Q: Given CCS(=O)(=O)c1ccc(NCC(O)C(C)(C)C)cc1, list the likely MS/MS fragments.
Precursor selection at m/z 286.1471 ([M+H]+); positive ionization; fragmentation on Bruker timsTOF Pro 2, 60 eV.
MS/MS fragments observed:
# >30%
105.0578 [C7H7N+]
# 5-30%
76.0311 [C6H4+], 78.0467 [C6H6+], 104.0500 [C7H6N+], 118.0657 [C8H8N+], 170.0278 [C7H8NO2S+]
# <5%
79.0421, 119.0733 [C8H9N+]
